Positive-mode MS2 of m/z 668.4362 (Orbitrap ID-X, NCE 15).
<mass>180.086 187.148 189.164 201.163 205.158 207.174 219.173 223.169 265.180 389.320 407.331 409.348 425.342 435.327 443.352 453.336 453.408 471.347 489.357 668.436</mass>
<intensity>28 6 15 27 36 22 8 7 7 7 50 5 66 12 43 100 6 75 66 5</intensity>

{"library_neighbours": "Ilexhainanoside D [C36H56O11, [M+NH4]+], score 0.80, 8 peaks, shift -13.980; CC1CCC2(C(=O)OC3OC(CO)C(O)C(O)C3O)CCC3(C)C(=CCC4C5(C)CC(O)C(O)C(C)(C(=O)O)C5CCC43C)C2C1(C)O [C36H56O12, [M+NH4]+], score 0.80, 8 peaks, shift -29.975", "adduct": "[M+NH4]+", "formula": "C36H58O10", "precursor_ion": "C36H62NO10+", "class": "Lipids and lipid-like molecules > Prenol lipids > Terpene glycosides", "groups": "ester; alcohol; glycoside", "smiles": "CC1CCC2(C(=O)OC3OC(CO)C(O)C(O)C3O)CCC3(C)C(=CCC4C5(C)CC(O)C(O)C(C)(C)C5CCC43C)C2C1(C)O", "reported_from": "Rubus ellipticus, Rosa laevigata, Potentilla erecta, Combretum quadrangulare and 12 more"}
